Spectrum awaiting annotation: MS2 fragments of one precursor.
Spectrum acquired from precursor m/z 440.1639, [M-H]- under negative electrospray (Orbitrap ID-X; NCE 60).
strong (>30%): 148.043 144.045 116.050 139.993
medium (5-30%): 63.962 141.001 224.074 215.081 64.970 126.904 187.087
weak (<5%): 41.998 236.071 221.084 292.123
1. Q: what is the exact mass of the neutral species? 441.1722
2. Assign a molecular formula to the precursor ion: C23H26N3O4S-
3. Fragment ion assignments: 224.074 C11H14NO2S-, 215.081 C12H11N2O2-, 187.087 C11H11N2O-, 148.043 C5H10NO2S-, 141.001 C6H5O2S-, 116.050 C8H6N-, 64.970 HO2S-, 63.962 O2S-
4. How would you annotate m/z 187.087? C11H11N2O-
5. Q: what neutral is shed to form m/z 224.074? C12H12N2O2
6. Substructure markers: 41.998 = cyanate
7. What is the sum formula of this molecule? C23H27N3O4S
8. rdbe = 12
9. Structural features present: amide; sulfonamide; benzene ring; piperidine
10. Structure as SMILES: CCNC(=O)C1Cc2ccccc2N1C(=O)c1ccc(S(=O)(=O)N2CCCCC2)cc1
